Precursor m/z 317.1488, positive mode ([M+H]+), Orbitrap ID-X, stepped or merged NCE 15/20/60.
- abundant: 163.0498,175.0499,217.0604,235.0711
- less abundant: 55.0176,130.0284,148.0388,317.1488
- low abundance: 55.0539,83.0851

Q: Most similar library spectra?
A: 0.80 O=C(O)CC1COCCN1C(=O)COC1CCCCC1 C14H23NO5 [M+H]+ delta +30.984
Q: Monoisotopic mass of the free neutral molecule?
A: 316.1423
Q: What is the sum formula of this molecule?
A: C17H20N2O4
Q: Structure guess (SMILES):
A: O=C(CCn1[nH]c(=O)c2ccccc2c1=O)OC1CCCCC1
